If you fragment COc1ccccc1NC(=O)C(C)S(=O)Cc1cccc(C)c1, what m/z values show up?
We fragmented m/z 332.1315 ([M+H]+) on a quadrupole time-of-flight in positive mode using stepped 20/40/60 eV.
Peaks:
228.1387(38)
213.1147(5)
179.0939(8) [C10H13NO2+]
136.0760(12) [C8H10NO+]
123.0681(11) [C7H9NO+]
108.0445(8) [C6H6NO+]
105.0701(100) [C8H9+]
103.0545(7) [C8H7+]
79.0544(10) [C6H7+]
77.0387(11) [C6H5+]
